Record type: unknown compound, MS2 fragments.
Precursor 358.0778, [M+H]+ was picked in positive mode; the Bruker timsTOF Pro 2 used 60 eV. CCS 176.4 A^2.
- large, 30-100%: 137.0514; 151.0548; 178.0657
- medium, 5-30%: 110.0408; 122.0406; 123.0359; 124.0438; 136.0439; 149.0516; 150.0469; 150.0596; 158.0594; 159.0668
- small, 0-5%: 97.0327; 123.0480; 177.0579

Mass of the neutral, [M+H]+ basis: 358.0778 - 1.0073 = 357.0705 Da
Taking C16H12FN5O2S from the 118 candidates at 10 ppm (+2.7 ppm error, RDBE 13).
The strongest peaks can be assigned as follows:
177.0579 C8H6FN4+, loss of C8H7NO2S
159.0668 C8H7N4+, loss of C8H6FNO2S
110.0408 C6H5FN+, loss of C10H8N4O2S
Substructure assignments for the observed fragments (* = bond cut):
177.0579 *Nc1cc(-c2nc[nH]n2)ccc1F
159.0668 *Nc1cc(-c2nc[nH]n2)ccc1*
110.0408 *Nc1cc(*)ccc1F
Everything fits 2-cyano-N-[2-fluoro-5-(1H-1,2,4-triazol-3-yl)phenyl]-3-methylbenzene-1-sulfonamide, C16H12FN5O2S, SMILES Cc1cccc(S(=O)(=O)Nc2cc(-c3nc[nH]n3)ccc2F)c1C#N.
